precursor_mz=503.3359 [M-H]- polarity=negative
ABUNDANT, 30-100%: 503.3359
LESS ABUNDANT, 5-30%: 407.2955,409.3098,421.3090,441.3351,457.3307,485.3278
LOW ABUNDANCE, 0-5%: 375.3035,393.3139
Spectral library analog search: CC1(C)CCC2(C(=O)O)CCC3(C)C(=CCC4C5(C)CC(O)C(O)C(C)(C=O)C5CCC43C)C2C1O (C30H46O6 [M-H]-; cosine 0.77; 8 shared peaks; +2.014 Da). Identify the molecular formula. C30H48O6. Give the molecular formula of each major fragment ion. 441.3351 C29H45O3-; 421.3090 C29H41O2-; 409.3098 C28H41O2-. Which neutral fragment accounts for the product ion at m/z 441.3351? CH2O3. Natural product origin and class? Terpenoids; Triterpenoids; Oleanane triterpenoids. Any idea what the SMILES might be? CC1(C)CCC2(C(=O)O)CCC3(C)C(=CCC4C5(C)CC(O)C(O)C(C)(CO)C5CCC43C)C2C1O. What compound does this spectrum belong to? arjungenin. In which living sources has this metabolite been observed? Vochysia divergens, Terminalia engleri, among others. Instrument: Orbitrap ID-X, MSn scans merged into one pseudo-MS2. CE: stepped or merged NCE 20/40/45/60.
